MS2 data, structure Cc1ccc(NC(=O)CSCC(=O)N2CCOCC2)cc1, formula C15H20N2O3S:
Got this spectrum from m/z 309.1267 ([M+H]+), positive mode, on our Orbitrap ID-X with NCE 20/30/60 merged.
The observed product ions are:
strong (>30%): 100.0754 [C5H10NO+] 174.0584 [C7H12NO2S+] 202.0534 [C8H12NO3S+]
medium (5-30%): 86.0597 [C4H8NO+] 120.0805 [C8H10N+] 194.0635 [C10H12NOS+] 222.0587 [C11H12NO2S+] 309.1266 [C15H21N2O3S+]
weak (<5%): 61.0103 [C2H5S+] 88.0755 [C4H10NO+] 291.1165 [C15H19N2O2S+]
